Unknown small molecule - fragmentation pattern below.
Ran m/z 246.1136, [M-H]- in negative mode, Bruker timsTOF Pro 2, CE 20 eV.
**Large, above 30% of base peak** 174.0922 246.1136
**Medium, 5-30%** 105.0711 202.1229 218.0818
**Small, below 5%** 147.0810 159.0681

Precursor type [M-H]-; M(neutral) = 246.1136 + 1.0073 = 247.1209 Da.
Note: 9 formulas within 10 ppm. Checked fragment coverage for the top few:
C14H17NO3 +0.1 ppm, 100%
C8H18N5O2P +4.3 ppm, 98%
C7H14FN7O2 +6.4 ppm, 100%
Equal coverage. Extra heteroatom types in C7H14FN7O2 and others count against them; C14H17NO3 stands (+0.1 ppm, RDBE 7).
Annotated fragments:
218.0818 C12H12NO3-, loss of ethylene (C2H4)
202.1229 C13H16NO-, loss of carbon dioxide (CO2)
174.0922 C11H12NO-, loss of C3H4O2
105.0711 C8H9-, loss of C6H7NO3
Each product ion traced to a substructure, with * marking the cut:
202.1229 *C1(NC(=O)c2cccc(C)c2C)CCC1
105.0711 *c1cccc(C)c1C
Compound: Cc1cccc(C(=O)NC2(C(=O)O)CCC2)c1C; Formula: C14H17NO3
Similar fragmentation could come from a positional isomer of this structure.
